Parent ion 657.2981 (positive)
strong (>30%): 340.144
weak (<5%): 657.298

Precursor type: [2M+Na]+. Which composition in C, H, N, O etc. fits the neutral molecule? C17H20FN3O2. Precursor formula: C34H40F2N6NaO4+. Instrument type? Bruker timsTOF Pro 2. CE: 20 eV. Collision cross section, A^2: 269.8.
